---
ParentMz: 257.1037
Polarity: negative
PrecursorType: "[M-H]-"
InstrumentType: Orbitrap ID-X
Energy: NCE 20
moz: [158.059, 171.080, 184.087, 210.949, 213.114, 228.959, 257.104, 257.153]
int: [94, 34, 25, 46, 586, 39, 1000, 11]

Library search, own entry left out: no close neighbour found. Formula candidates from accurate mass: C8H15ClN8 (+0.6 ppm), C9H19FO7 (-2.0 ppm), C8H14F4N4O (+2.3 ppm), C13H14N4O2 (-2.7 ppm), C10H20F2O3S (+3.3 ppm); 8 CHNOPSFCl formulas within 5 ppm. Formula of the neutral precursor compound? C13H14N4O2. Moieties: carboxylic acid; pyridine; piperidine. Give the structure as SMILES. c12ccc(N3CCC(C(=O)O)CC3)nc1nccn2.
